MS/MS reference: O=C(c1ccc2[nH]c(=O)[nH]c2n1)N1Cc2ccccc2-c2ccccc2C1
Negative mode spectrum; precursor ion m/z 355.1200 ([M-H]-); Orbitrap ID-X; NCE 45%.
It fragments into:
**30-100%** 134.0355
**5-30%** 355.1196	177.0412	133.0276	107.0246
**0-5%** 41.9981
